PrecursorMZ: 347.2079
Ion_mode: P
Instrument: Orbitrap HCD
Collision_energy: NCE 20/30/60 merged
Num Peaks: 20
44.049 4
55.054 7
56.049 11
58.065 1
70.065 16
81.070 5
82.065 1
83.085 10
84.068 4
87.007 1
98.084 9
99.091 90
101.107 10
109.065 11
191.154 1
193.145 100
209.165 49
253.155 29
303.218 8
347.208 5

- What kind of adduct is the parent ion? [M+H]+
- Neutral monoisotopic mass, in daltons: 346.2005
- What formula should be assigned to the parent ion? C18H27N4O3+
- Assign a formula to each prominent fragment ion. 253.155 C13H21N2O3+, 209.165 C12H21N2O+, 193.145 C10H17N4+, 109.065 C7H9O+, 99.091 C5H11N2+, 83.085 C6H11+, 70.065 C4H8N+, 56.049 C3H6N+
- Give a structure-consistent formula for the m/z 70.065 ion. C4H8N+
- Name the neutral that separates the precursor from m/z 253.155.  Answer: C5H6N2
- Predicted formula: C18H26N4O3
- Calculate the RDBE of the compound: 8
- Substructures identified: carboxylic acid, amide, tertiary amine, piperazine
- Proposed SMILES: O=C(O)C(C(=O)N1CCN(CCc2cnccn2)CC1)C1CCCC1
